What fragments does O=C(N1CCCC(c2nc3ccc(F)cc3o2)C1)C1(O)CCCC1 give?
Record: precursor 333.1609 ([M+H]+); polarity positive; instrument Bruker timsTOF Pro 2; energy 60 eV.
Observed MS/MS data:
strong (>30%): 150.035 [C8H5FNO+] 192.083 [C11H11FNO+] 95.050 [C6H7O+]
medium (5-30%): 67.054 [C5H7+] 164.051 [C9H7FNO+] 204.082 [C12H11FNO+] 85.064 [C5H9O+] 122.040 [C7H5FN+] 188.052 [C11H7FNO+] 178.067 [C10H9FNO+]
